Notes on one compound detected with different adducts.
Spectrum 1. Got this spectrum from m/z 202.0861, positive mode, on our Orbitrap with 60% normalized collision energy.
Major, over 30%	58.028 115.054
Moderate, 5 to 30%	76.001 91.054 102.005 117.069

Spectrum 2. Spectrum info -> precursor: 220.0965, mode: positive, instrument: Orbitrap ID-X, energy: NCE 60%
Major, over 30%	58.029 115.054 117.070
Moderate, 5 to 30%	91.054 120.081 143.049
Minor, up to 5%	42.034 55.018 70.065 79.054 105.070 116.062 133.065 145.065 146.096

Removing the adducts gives 219.0894 from 202.0861 as [M+H-H2O]+, 219.0892 from 220.0965 as [M+H]+.
Proposed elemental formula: C12H13NO3
Which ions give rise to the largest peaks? from the [M+H]+ precursor, 143.049 C10H7O+; 117.070 C9H9+; 115.054 C9H7+; 91.054 C7H7+; 58.029 C2H4NO+
Translate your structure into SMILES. CN1C(=O)CC(C(=O)O)C1c1ccccc1
Give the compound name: 1-methyl-5-oxo-2-phenylpyrrolidine-3-carboxylic acid
